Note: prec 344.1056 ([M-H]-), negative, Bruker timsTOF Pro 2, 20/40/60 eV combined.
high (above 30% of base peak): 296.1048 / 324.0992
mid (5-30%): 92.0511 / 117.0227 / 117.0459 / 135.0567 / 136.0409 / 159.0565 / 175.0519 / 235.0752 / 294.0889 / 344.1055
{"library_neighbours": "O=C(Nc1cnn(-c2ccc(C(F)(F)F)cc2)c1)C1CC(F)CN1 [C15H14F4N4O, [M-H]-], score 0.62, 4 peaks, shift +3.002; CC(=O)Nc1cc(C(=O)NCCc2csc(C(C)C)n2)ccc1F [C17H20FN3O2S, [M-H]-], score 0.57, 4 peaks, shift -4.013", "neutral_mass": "345.1125", "formula": "C17H16FN3O4", "fragments": "324.0992 C17H14N3O4-, 135.0567 C7H7N2O-, 92.0511 C6H6N-", "smiles": "COC(=O)c1ccc(F)c(NCC(=O)Nc2ccc(C(N)=O)cc2)c1"}
